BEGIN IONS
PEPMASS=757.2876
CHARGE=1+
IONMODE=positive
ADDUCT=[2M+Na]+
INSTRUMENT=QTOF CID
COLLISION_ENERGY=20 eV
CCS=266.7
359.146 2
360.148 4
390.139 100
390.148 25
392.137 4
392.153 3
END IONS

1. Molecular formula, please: C18H20F3N3O2
2. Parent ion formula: C36H40F6N6NaO4+
